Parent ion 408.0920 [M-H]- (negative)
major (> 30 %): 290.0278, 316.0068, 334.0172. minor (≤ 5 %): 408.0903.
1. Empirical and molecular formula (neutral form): C18H24BrN3O3
2. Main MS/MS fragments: 334.0172 C14H13BrN3O2-, 316.0068 C14H11BrN3O-, 290.0278 C13H13BrN3-
3. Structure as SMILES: C12CCC(C1)C(C(=O)Nc1ccc(Br)cc1N)N2C(=O)OC(C)(C)C
4. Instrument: Orbitrap ID-X
5. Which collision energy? NCE 15
